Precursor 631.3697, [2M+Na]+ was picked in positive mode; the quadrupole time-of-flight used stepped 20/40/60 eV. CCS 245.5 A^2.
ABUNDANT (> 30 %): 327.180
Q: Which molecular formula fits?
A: C16H24N4O2
Q: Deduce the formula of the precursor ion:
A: C32H48N8NaO4+
Q: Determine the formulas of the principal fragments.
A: 327.180 C16H24N4NaO2+
